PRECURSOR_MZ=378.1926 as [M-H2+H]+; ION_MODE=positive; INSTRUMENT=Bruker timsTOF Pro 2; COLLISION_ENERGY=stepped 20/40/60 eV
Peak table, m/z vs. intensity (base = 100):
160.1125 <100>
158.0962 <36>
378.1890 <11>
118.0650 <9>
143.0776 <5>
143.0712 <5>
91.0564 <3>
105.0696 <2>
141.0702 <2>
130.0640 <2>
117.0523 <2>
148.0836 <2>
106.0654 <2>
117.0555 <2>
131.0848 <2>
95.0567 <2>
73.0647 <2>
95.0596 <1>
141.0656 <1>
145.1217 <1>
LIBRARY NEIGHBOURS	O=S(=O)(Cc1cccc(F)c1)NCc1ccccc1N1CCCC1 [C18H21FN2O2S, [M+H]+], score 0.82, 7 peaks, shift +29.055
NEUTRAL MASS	379.2008
FORMULA	C21H25N5O2
FRAGMENTS	160.1125 C11H14N+; 158.0962 C11H12N+; 118.0650 C8H8N+
NAME	N-methyl-5-[(4-methyl-1H-pyrazol-1-yl)methyl]-N-{[2-(pyrrolidin-1-yl)phenyl]methyl}-1,2-oxazole-3-carboxamide
SMILES	Cc1cnn(Cc2cc(C(=O)N(C)Cc3ccccc3N3CCCC3)no2)c1
